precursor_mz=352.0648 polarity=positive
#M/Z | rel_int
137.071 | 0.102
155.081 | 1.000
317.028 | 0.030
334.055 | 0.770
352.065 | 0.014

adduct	[M+H]+
formula	C15H18BrN3O2
smiles	[nH]1nc(C(=O)NCC(O)c2cccc(Br)c2)cc1CCC
instrument	Orbitrap ID-X
collision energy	NCE 15%
